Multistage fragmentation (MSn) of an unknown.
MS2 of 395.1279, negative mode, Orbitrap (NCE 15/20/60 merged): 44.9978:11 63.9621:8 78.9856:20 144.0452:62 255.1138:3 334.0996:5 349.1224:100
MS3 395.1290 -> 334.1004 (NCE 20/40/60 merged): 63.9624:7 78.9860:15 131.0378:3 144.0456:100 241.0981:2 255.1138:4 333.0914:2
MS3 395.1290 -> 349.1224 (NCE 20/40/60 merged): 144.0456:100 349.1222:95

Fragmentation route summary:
C18H23N2O6S- -(C2H5O2)-> C16H18N2O4S-
C18H23N2O6S- -(CH2O2)-> C17H21N2O4S-
Q: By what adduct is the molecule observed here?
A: [M+HCOO]-
Q: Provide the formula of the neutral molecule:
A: C17H22N2O4S
Q: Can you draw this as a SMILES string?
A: COc1ccc2[nH]cc(CC(=O)N3CCC(CS(C)(=O)=O)C3)c2c1
